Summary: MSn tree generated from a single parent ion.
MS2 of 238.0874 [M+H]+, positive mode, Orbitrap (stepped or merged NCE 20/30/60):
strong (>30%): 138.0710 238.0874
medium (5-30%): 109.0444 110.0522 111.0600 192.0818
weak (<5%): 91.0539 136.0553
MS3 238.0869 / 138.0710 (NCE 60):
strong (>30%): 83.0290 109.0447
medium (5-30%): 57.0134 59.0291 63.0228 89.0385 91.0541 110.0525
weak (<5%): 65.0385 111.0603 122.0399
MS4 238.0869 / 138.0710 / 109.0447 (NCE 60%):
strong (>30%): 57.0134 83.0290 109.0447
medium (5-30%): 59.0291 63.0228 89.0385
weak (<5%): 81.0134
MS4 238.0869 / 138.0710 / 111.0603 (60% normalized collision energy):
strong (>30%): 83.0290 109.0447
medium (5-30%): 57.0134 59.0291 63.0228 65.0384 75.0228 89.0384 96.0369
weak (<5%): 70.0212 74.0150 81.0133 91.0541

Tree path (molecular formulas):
C12H13FNO3+, minus C4H4O3 gives C8H9FN+, minus CH3N gives C7H6F+
C12H13FNO3+, minus C4H4O3 gives C8H9FN+, minus CHN gives C7H8F+
Formula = C12H12FNO3
Smiles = Cc1cc(N2CC(C(=O)O)CC2=O)ccc1F
